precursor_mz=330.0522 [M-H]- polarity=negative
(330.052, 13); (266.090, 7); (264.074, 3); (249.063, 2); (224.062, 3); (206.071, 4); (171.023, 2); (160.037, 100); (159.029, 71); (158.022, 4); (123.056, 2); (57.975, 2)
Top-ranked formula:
C13H12F3N3O2S
Annotate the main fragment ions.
158.022 C7H3F3N-
How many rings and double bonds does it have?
8
Structure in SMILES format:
Nc1ccc(S(=O)(=O)Nc2cccc(C(F)(F)F)c2)cc1N
MS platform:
Orbitrap ID-X
Energy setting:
60% (normalized)
